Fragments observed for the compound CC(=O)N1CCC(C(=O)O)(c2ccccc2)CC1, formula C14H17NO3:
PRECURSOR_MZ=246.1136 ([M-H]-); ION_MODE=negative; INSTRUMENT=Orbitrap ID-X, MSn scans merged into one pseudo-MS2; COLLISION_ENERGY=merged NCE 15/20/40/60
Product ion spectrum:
strong (>30%): 200.108 202.123
medium (5-30%): 41.003 41.998 58.030 72.045 84.045 156.082 158.097 160.113 173.097 182.097 246.113
weak (<5%): 131.086 141.071 142.066
